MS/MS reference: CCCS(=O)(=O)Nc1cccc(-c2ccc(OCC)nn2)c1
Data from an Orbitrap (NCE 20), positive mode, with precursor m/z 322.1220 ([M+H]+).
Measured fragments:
{"peakList": [[187.074,3],[215.105,21],[294.091,9],[322.122,100]]}
